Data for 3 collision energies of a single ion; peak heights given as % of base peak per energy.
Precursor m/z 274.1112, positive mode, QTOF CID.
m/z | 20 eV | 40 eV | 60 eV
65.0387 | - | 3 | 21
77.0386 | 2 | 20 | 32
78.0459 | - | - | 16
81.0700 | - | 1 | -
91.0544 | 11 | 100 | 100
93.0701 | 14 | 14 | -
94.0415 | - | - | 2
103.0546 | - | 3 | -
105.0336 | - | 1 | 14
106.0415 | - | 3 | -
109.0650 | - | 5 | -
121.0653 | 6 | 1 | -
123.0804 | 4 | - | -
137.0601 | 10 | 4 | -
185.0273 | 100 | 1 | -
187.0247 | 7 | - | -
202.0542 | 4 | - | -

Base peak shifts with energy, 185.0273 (C8H9O3S+) first, then 91.0544 (C7H7+) at the top of the ramp.
- Fragmented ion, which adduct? [M+H]+
- Write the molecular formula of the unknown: C12H19NO4S
- Structure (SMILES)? CCC(CO)NS(=O)(=O)c1cc(C)ccc1OC
- What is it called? N-(1-hydroxybutan-2-yl)-2-methoxy-5-methylbenzene-1-sulfonamide
